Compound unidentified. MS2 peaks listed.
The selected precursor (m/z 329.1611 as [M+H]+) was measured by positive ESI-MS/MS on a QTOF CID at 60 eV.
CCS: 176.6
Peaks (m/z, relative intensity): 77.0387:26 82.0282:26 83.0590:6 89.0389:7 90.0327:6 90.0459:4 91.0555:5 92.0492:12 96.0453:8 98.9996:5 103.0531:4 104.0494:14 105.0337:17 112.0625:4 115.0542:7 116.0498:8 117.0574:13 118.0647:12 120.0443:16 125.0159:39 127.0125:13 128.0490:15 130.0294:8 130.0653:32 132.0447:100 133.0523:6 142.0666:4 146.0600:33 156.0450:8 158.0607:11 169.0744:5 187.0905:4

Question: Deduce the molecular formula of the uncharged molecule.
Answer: C17H20N4O3
Question: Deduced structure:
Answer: Cn1c(CNc2ccccc2C(=O)NC2CC2)cc(=O)n(C)c1=O
